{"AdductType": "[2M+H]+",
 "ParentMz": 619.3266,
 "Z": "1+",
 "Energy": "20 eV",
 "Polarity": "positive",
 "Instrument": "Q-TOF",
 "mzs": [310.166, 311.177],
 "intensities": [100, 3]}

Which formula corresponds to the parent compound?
C17H19N5O
